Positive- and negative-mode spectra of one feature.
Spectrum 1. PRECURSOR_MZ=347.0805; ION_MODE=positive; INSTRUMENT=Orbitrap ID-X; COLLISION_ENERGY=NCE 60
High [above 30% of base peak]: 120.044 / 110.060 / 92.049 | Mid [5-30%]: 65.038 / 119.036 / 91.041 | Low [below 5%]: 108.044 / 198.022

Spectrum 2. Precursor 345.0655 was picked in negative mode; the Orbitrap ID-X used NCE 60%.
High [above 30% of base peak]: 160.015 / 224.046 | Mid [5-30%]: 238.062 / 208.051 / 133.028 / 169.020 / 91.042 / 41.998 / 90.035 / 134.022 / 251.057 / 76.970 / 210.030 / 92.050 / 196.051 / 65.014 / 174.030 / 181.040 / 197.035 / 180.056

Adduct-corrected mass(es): 346.0732 from 347.0805 as [M+H]+; 346.0728 from 345.0655 as [M-H]-.
formula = C15H14N4O4S
fragments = from the [M+H]+ precursor, 120.044 C7H6NO+, 92.049 C6H6N+, 91.041 C6H5N+
smiles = CS(=O)(=O)Nc1cccc(C(=O)Nc2cnc3onc(C)c3c2)c1
